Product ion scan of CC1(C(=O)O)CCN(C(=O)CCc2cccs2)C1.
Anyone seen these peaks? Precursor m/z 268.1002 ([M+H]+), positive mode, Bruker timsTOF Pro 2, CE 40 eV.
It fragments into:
picco 97.0112 int. 1.00; picco 84.0810 int. 0.70; picco 112.0764 int. 0.21; picco 130.0871 int. 0.14; picco 111.0273 int. 0.06; picco 99.0068 int. 0.05;
picco 82.0658 int. 0.04
Collision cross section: 157.1
